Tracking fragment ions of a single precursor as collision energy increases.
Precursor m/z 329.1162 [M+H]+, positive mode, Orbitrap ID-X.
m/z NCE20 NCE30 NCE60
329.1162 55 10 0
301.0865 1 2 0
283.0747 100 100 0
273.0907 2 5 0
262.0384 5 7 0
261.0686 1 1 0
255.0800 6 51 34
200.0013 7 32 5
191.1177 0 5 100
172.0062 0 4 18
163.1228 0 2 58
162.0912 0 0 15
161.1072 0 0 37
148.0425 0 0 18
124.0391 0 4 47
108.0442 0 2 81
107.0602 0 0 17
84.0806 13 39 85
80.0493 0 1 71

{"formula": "C14H20N2O5S", "name": "ETHYL 2-[2-OXO-5-(PIPERIDINE-1-SULFONYL)-1,2-DIHYDROPYRIDIN-1-YL]ACETATE", "smiles": "CCOC(=O)Cn1cc(S(=O)(=O)N2CCCCC2)ccc1=O"}
